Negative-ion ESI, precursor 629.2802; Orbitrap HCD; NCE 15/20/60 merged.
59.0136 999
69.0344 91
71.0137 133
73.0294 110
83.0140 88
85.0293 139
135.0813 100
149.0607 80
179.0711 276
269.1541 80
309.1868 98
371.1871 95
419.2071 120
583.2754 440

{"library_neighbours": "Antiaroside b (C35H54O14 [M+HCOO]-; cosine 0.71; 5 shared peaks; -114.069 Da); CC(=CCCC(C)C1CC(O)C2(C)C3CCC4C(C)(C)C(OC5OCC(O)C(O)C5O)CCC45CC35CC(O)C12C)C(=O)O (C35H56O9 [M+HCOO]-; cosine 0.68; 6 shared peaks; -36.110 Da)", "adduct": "[M+HCOO]-", "neutral_mass": "584.2833", "formula": "C29H44O12", "fragments": "583.2754 C29H43O12-, 179.0711 C10H11O3-, 85.0293 C4H5O2-, 71.0137 C3H3O2-, 59.0136 C2H3O2-", "rdbe": "8", "class": "Steroids and steroid derivatives / Steroid lactones", "np_class": "Terpenoids / Steroids", "groups": "lactone, alcohol, glycoside, steroid-type tetracycle", "smiles": "CC1OC(OC2CC(O)C3(CO)C4C(O)CC5(C)C(C6=CC(=O)OC6)CCC5(O)C4CCC3(O)C2)C(O)C(O)C1O", "name": "ouabain", "reported_from": "Strophanthus kombe, Strophanthus gratus, among others"}
